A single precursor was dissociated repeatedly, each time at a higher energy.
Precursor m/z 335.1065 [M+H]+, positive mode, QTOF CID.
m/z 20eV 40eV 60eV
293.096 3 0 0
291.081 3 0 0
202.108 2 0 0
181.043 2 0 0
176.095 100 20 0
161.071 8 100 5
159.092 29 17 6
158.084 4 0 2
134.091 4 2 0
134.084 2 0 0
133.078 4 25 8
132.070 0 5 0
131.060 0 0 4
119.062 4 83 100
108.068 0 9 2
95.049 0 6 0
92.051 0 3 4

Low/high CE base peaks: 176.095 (C10H12N2O+) / 119.062 (C7H7N2+).
What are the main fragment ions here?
176.095 C10H12N2O+; 161.071 C9H9N2O+; 159.092 C10H11N2+; 133.078 C8H9N2+; 119.062 C7H7N2+
Formula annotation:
C16H18N2O4S
Enter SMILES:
c1(C)cc(S(=O)(=O)N2c3ccccc3NC(=O)CC2C)c(C)o1
